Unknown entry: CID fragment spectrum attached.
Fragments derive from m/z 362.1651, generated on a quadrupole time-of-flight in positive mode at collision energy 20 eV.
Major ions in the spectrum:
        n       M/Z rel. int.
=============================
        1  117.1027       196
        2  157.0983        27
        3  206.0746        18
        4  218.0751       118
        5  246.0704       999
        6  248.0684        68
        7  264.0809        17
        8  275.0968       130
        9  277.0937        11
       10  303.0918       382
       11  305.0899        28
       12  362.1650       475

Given [M+H]+, one obtains M = 362.1651 - 1.0073 = 361.1578 Da.
Got 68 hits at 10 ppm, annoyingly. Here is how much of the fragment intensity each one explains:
C11H22F3N5O5 +1.4 ppm, 95%
C17H23N5O2S +1.6 ppm, 95%
C19H24ClN3O2 +5.9 ppm, 96%
Both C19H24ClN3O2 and C17H23N5O2S rationalize the MS/MS pattern to the same extent, and the correct formula is C17H23N5O2S (+1.6 ppm, RDBE 9).
Given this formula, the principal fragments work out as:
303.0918 C14H15N4O2S+, loss of C3H9N
275.0968 C13H15N4OS+, loss of C4H9NO
246.0704 C12H12N3OS+, loss of C5H12N2O
218.0751 C11H12N3S+, loss of C6H12N2O2
117.1027 C5H13N2O+, loss of C12H11N3OS
Proposed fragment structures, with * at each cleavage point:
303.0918 *C(=O)CNC(=O)CSc1n[nH]c(-c2ccc(CC)cc2)n1
275.0968 *CNC(=O)CSc1n[nH]c(-c2ccc(CC)cc2)n1
246.0704 *C(=O)CSc1n[nH]c(-c2ccc(CC)cc2)n1
218.0751 *CSc1n[nH]c(-c2ccc(CC)cc2)n1
Output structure CCc1ccc(-c2nc(SCC(=O)NCC(=O)NC(C)C)n[nH]2)cc1, formula C17H23N5O2S.
